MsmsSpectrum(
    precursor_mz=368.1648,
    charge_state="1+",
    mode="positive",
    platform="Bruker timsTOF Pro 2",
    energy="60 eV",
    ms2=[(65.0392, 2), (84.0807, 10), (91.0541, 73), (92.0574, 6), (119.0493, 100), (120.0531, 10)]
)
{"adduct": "[M+H]+", "candidate_formulas": "C17H25N3O4S (+2.6 ppm), C9H21F4N7O4 (-4.3 ppm), C20H21F4NO (+4.3 ppm), C12H25F4N3O3S (+6.1 ppm), C13H27ClN5O3P (+9.6 ppm); 69 CHNOPSFCl formulas within 10 ppm", "formula": "C17H25N3O4S", "fragments": "119.0493 C8H7O+; 91.0541 C7H7+; 84.0807 C5H10N+", "diagnostic_ions": "84.0807 = tetrahydropyridinium (piperidine type)", "smiles": "Cc1ccc(C(=O)NCC(=O)N2CCC(N(C)S(C)(=O)=O)CC2)cc1"}
